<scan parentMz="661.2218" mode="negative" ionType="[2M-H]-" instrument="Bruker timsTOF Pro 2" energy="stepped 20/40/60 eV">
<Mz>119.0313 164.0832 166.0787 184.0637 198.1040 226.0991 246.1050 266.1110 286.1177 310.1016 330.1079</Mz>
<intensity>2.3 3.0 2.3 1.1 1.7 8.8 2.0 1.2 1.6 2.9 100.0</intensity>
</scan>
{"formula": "C14H16F3N3O3", "groups": "carboxylic acid; amide; pyridine; pyrrolidine; trifluoromethyl", "smiles": "c1nc(N(C)C)ccc1C(=O)N1CC(C(=O)O)C(C(F)(F)F)C1"}
